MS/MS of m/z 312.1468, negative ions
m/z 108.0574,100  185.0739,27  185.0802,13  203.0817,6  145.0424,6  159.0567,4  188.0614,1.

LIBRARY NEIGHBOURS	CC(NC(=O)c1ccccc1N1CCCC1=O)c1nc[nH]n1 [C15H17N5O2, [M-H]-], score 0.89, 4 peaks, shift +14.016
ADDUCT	[M-H]-
NEUTRAL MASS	313.1539
FORMULA	C16H19N5O2
FRAGMENTS	203.0817 C11H11N2O2-, 185.0739 C11H9N2O-, 159.0567 C9H7N2O-, 145.0424 C8H5N2O-, 108.0574 C5H6N3-
GROUPS	amide; lactam; benzene ring
SMILES	N(C(=O)c1ccccc1N1CCCC1=O)C(C)c1nnc(C)[nH]1
INSTRUMENT	Bruker timsTOF Pro 2
COLLISION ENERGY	40 eV
CCS	174.3
